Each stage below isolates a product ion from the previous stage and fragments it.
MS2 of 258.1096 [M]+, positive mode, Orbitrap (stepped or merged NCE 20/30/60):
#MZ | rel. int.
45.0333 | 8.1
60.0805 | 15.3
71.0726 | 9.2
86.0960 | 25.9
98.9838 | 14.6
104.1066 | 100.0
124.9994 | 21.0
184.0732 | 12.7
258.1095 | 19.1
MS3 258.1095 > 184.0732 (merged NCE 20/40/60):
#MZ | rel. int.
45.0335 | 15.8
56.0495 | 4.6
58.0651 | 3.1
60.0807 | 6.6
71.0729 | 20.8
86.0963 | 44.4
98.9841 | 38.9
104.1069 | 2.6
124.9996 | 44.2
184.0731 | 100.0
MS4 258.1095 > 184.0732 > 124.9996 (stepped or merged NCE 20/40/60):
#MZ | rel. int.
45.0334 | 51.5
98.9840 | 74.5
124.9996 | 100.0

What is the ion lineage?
C8H21NO6P+ -(C3H6O2)-> C5H15NO4P+ -(C3H9N)-> C2H6O4P+
Formula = C8H21NO6P+
Class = Glycerophospholipids / Glycerophosphocholines
Np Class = Fatty acids; Glycerophospholipids
Smiles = O(CC(O)CO)P(=O)(O)OCC[N+](C)(C)C
Name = Choline Alfoscerate
